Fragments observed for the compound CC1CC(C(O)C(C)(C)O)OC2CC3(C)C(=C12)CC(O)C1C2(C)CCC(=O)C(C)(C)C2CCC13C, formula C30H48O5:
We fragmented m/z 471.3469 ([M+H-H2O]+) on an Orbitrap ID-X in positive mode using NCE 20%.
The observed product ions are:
strong (>30%): 339.267 [C24H35O+]
medium (5-30%): 187.147 [C14H19+] 297.220 [C21H29O+] 381.278 [C26H37O2+] 411.100
